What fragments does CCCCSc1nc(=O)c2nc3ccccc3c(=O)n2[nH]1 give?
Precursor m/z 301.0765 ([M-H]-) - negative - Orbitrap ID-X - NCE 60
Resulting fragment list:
41.998 50 CNO-
71.978 17
102.034 16
116.037 21
144.032 5
145.040 26
170.035 100
213.041 48 C10H5N4O2-
